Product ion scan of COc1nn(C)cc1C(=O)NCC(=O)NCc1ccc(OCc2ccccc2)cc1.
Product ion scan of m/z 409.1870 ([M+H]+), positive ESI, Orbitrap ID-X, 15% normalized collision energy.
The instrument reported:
strong (>30%): 91.0541 196.0718 197.0961
medium (5-30%): 139.0502 168.0768
weak (<5%): 409.1873
